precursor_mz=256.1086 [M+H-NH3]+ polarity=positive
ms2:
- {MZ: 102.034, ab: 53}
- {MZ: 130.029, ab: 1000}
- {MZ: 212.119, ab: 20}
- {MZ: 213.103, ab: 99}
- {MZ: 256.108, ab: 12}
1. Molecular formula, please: C14H16N4O2
2. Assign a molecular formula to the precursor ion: C14H14N3O2+
3. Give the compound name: 1-{1-[4-(1,2,4-oxadiazol-3-yl)benzoyl]pyrrolidin-2-yl}methanamine
4. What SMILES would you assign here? NCC1CCCN1C(=O)c1ccc(-c2ncon2)cc1
5. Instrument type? Bruker timsTOF Pro 2
6. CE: 20 eV
7. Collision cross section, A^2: 162.6
